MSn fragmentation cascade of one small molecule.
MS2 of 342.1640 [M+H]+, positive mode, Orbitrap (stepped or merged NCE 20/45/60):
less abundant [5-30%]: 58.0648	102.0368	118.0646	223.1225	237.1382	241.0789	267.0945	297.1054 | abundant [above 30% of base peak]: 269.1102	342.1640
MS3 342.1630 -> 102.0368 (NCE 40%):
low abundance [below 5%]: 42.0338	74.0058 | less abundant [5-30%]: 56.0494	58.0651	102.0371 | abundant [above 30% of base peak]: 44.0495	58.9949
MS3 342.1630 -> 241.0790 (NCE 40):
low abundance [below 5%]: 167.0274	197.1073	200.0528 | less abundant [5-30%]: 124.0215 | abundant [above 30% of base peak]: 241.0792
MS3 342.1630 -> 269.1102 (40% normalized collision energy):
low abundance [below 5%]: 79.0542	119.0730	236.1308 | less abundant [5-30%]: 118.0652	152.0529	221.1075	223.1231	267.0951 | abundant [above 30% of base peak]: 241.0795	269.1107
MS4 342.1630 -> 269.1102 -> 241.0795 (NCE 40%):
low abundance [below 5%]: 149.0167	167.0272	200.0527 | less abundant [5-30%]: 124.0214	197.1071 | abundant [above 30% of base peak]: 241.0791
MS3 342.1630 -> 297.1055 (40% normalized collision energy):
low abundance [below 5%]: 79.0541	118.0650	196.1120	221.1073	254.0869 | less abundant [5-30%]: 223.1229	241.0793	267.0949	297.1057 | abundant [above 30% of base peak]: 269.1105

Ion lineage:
C19H24N3OS+ -(C15H16N2O)-> C4H8NS+
C19H24N3OS+ -(C5H11NO)-> C14H13N2S+
C19H24N3OS+ -(C3H7NO)-> C16H17N2S+ -(C2H4)-> C14H13N2S+
C19H24N3OS+ -(C2H7N)-> C17H17N2OS+
1. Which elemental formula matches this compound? C19H23N3OS
2. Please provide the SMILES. S(CC(=O)N(C)C)c1nc(-c2cccc(C)c2)nc2c1CCCC2
